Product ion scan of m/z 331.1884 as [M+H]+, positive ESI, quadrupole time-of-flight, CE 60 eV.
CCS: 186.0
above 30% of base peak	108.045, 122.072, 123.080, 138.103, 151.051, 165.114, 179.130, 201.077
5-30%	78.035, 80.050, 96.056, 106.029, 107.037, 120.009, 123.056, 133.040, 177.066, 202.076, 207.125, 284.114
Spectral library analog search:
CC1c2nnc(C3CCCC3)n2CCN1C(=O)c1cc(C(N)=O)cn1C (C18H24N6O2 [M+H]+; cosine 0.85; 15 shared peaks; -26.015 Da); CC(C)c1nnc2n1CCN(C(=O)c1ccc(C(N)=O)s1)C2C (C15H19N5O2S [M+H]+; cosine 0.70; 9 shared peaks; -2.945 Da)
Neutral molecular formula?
C16H22N6O2
Precursor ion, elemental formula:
C16H23N6O2+
Give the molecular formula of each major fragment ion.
179.130 C9H15N4+; 151.051 C7H7N2O2+; 138.103 C7H12N3+; 122.072 C6H8N3+; 108.045 C6H6NO+
Identify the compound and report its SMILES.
CC(C)c1nnc2n1CCN(C(=O)c1cc(C(N)=O)cn1C)C2C
